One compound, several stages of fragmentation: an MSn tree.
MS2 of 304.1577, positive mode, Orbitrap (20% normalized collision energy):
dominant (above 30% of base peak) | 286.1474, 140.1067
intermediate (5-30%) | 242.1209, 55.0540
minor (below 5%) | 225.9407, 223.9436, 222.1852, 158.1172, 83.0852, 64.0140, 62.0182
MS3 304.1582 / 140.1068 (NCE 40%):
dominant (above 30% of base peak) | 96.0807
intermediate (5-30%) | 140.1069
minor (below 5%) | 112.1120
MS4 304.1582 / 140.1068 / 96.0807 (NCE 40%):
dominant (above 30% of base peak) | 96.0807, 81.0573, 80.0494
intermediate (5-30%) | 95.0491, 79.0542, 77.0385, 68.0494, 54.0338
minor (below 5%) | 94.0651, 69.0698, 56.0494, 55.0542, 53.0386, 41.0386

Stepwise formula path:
C14H26NO4S+, minus C6H12O3S gives C8H14NO+, minus C2H4O gives C6H10N+
Q: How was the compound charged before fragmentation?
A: [M+H]+
Q: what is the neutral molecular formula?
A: C14H25NO4S
Q: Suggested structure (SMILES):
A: O=C(O)CCC1CCCN(S(=O)(=O)CCC2CCC2)C1
